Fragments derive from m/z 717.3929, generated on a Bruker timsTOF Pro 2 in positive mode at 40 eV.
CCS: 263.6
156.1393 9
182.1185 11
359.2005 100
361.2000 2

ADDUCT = [2M+H]+
FORMULA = C17H30N2O4S
FRAGMENTS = 182.1185 C10H16NO2+; 156.1393 C9H18NO+
GROUPS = sulfone, methoxy, urea
SMILES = COCC1(C2CCC2)CN(C(=O)NCCC2CCS(=O)(=O)CC2)C1
